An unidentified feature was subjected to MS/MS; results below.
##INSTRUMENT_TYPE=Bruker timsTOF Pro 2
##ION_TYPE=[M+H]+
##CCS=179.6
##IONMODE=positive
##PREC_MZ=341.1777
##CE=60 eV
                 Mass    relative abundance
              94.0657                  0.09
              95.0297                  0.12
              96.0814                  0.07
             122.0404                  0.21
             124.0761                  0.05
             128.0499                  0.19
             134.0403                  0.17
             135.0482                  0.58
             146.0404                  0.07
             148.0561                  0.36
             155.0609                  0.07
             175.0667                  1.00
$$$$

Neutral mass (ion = [M+H]+): 341.1777 - 1.0073 = 340.1704 Da.
Note: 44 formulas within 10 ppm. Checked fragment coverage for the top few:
C19H21FN4O +1.4 ppm, 98%
C16H22F2N4O2 -1.9 ppm, 95%
C17H26FN2O2P -3.4 ppm, 95%
C12H18F2N10 +6.0 ppm, 96%
C16H25FN4OS -8.5 ppm, 95%
The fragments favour C19H21FN4O (+1.4 ppm; RDBE 11).
Fragment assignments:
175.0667 C10H8FN2+, loss of C9H14N2O
155.0609 C10H7N2+, loss of C9H15FN2O
146.0404 C9H5FN+, loss of C10H17N3O
128.0499 C9H6N+, loss of C10H16FN3O
124.0761 C7H10NO+, loss of C12H12FN3
96.0814 C6H10N+, loss of C13H12FN3O
95.0297 C6H4F+, loss of C13H18N4O
94.0657 C6H8N+, loss of C13H14FN3O
For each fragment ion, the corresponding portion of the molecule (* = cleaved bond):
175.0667 *Cc1ccn(-c2ccccc2F)n1
155.0609 *Cc1ccn(-c2ccccc2*)n1
124.0761 *OCC(*)c1cccn1C
96.0814 *C(*)c1cccn1C
These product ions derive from C(c1ccn(-c2ccccc2F)n1)N1CCOCC1c1cccn1C, molecular formula C19H21FN4O.
